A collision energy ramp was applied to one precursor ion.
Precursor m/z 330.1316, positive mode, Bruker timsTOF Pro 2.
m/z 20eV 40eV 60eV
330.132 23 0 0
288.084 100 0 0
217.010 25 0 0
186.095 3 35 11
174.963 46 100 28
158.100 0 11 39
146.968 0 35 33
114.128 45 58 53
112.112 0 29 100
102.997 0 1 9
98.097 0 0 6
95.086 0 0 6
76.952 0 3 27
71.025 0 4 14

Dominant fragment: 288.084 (C11H18N3O2S2+) at low energy, 112.112 (C7H14N+) at high energy.
Adduct: [M+H]+
Fragments: 288.084 C11H18N3O2S2+; 217.010 C7H9N2O2S2+; 186.095 C9H16NOS+; 174.963 C4H3N2O2S2+; 158.100 C8H16NS+; 146.968 C3H3N2OS2+; 114.128 C7H16N+; 112.112 C7H14N+
Formula: C14H23N3O2S2
Smiles: O(c1nnc(SCC(=O)N2CCCCCCC2)s1)C(C)C
Name: 1-(azocan-1-yl)-2-{[5-(propan-2-yloxy)-1,3,4-thiadiazol-2-yl]sulfanyl}ethan-1-one
